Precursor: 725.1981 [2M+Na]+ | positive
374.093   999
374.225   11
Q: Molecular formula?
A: C19H17N3O2S
Q: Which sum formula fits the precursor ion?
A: C38H34N6NaO4S2+
Q: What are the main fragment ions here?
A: 374.093 C19H17N3NaO2S+
Q: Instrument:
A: Bruker timsTOF Pro 2
Q: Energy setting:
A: 20 eV
Q: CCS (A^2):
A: 288.3
